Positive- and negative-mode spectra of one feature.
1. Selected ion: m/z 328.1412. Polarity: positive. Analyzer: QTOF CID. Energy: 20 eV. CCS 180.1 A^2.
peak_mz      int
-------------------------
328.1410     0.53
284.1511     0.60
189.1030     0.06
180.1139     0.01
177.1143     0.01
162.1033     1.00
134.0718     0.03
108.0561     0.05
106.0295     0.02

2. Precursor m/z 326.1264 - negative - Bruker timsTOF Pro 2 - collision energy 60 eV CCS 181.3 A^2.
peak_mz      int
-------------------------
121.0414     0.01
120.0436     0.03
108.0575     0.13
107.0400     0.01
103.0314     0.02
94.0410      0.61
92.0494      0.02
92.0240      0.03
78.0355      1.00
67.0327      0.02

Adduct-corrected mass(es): 327.1339 from 328.1412 as [M+H]+, 327.1337 from 326.1264 as [M-H]-.
{"formula": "C16H17N5O3", "fragments": "from the [M+H]+ precursor, 284.1511 C15H18N5O+; 189.1030 C11H13N2O+; 162.1033 C9H12N3+; 108.0561 C5H6N3+", "name": "5-{[1-(pyrimidin-2-yl)piperidin-3-yl]carbamoyl}pyridine-2-carboxylic acid", "smiles": "c1cnc(N2CCCC(NC(=O)c3ccc(C(=O)O)nc3)C2)nc1"}
